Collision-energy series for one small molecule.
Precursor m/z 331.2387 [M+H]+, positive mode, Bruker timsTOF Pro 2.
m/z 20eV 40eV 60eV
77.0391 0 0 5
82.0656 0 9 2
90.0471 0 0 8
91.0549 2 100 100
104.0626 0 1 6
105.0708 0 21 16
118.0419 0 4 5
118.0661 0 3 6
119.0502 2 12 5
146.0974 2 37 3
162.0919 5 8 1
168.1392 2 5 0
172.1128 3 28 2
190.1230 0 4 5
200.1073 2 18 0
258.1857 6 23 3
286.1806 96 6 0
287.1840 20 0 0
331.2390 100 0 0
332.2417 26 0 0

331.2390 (C20H31N2O2+) is most intense at low collision energy but is overtaken by 91.0549 (C7H7+) at high collision energy.
Question: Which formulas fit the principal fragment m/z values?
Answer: 286.1806 C18H24NO2+, 258.1857 C17H24NO+, 200.1073 C13H14NO+, 172.1128 C12H14N+, 146.0974 C10H12N+, 119.0502 C8H7O+, 105.0708 C8H9+, 91.0549 C7H7+
Question: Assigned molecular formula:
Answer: C20H30N2O2
Question: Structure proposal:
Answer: CN(C)Cc1ccc(C(=O)N2CCC(OC3CCCC3)CC2)cc1
Question: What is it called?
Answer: ({4-[4-(cyclopentyloxy)piperidine-1-carbonyl]phenyl}methyl)dimethylamine
